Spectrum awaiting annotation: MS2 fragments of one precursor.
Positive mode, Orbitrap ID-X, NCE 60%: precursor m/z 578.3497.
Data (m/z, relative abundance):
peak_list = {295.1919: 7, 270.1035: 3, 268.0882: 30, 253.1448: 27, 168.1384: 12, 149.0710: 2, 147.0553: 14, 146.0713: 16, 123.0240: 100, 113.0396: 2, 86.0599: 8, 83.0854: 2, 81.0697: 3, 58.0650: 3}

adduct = [M+H]+
formula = C33H44FN5O3
smiles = c1cc(CN2CCC(C(C)(C)O)CC2)cc2c1nc(NC(=O)c1ccc(F)cc1)n2C1CCC(C(=O)NC(C)C)CC1
name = Belizatinib
